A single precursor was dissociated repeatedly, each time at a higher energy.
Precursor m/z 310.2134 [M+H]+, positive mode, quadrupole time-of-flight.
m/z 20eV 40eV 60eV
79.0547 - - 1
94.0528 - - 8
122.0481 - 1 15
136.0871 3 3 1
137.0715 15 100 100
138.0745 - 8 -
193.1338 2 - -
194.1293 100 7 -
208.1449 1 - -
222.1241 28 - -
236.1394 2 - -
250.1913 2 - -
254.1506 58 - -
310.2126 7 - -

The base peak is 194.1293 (C10H16N3O+) when the collision energy is low and 137.0715 (C7H9N2O+) when it is high.
{"fragments": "254.1506 C12H20N3O3+, 222.1241 C11H16N3O2+, 194.1293 C10H16N3O+, 137.0715 C7H9N2O+", "formula": "C16H27N3O3", "smiles": "COC(=O)C(C)(C)NC(=O)c1cc(C(C)C)n(C(C)(C)C)n1", "name": "methyl 2-{[1-tert-butyl-5-(propan-2-yl)-1H-pyrazol-3-yl]formamido}-2-methylpropanoate"}
